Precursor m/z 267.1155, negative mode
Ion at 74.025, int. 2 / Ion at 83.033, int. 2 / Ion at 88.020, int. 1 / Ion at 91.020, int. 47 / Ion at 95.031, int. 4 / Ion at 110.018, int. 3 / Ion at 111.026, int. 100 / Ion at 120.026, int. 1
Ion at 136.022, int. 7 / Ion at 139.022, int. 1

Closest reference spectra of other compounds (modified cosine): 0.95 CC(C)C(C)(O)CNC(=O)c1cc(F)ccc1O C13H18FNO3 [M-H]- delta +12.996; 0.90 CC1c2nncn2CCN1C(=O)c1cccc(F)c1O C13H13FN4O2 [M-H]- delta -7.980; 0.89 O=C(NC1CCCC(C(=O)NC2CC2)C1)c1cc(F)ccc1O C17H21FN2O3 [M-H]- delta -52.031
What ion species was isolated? [M-H]-
Mass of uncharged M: 268.1223
Neutral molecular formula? C13H17FN2O3
What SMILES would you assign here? CC(C)CNC(=O)CNC(=O)c1cc(F)ccc1O
Which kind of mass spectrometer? Bruker timsTOF Pro 2
Energy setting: 60 eV
Collision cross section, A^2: 160.4
